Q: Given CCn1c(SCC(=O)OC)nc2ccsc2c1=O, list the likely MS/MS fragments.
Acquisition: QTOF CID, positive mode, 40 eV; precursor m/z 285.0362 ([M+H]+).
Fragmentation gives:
add_peak(110.0062, 6)
add_peak(138.0015, 100)
add_peak(139.9971, 5)
add_peak(150.9969, 18) = C6H3N2OS+
add_peak(179.0282, 8) = C8H7N2OS+
add_peak(196.9847, 14) = C7H5N2OS2+
add_peak(224.9794, 6) = C8H5N2O2S2+
